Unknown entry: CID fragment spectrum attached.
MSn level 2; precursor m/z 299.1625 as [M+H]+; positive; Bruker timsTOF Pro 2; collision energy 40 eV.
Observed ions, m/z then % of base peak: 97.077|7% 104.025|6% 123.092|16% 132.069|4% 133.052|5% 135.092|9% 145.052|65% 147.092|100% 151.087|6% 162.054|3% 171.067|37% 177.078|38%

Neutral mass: 298.1542. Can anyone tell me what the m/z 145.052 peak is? C7H5N4+. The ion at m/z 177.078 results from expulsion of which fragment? C7H10N2. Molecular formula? C15H18N6O. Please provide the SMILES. COC1CC(c2nc(C)c(C)[nH]2)N(c2nccc(C#N)n2)C1.
